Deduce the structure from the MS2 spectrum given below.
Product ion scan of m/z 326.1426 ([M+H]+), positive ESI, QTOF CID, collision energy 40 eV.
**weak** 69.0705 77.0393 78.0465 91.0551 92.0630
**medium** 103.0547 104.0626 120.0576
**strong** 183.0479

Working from [M+H]+: M = 326.1426 - 1.0073 = 325.1353 Da.
Note: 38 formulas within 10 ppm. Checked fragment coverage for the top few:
C15H21FN3O2P -0.7 ppm, 100%
C14H17F2N5O2 +0.9 ppm, 100%
C16H23NO4S +1.7 ppm, 100%
C17H16FN5O +4.4 ppm, 100%
C12H19N7O2S +9.9 ppm, 100%
On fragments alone C16H23NO4S and C14H17F2N5O2 are a draw. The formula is C16H23NO4S (+1.7 ppm, RDBE 6).
With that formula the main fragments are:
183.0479 C9H11O2S+, loss of C7H13NO2
120.0576 C8H8O+, loss of C8H16NO3S
104.0626 C8H8+, loss of C8H16NO4S
103.0547 C8H7+, loss of C8H17NO4S
91.0551 C7H7+, loss of C9H17NO4S; benzyl/tropylium
Identified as N-[(3-methanesulfonyl-4-methylphenyl)methyl]-3-(propan-2-yl)oxetane-3-carboxamide (C16H23NO4S); SMILES: Cc1ccc(CNC(=O)C2(C(C)C)COC2)cc1S(C)(=O)=O
